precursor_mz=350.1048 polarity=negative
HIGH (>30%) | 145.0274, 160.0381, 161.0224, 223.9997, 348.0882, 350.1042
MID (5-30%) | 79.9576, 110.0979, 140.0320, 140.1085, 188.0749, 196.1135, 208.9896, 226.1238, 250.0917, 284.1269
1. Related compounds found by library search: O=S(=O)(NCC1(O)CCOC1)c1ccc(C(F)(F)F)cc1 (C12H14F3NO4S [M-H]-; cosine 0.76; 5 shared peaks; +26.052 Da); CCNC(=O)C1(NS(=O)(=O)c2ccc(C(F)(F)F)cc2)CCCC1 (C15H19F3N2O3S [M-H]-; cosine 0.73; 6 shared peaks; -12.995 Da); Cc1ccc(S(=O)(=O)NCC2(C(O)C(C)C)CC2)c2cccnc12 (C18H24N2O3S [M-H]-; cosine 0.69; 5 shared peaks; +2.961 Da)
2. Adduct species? [M-H]-
3. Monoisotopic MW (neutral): 351.1116
4. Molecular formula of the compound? C15H20F3NO3S
5. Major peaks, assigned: 223.9997 C7H5F3NO2S-, 145.0274 C7H4F3-, 110.0979 C7H12N-
6. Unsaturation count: 5
7. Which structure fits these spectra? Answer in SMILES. c1ccc(S(=O)(=O)NC2CCCCCC2CO)c(C(F)(F)F)c1
8. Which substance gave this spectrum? N-[2-(hydroxymethyl)cycloheptyl]-2-(trifluoromethyl)benzene-1-sulfonamide
9. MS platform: Bruker timsTOF Pro 2
10. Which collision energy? 40 eV
11. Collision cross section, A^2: 170.1
